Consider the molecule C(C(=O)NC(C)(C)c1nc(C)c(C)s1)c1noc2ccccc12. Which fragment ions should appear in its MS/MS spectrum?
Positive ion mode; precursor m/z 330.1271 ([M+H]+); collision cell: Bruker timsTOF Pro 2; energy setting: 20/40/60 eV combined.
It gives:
Intense (over 30%)	154.0693
Moderate (5 to 30%)	156.0660,87.0267
Faint (up to 5%)	330.1280,114.0377
Ion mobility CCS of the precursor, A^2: 176.1
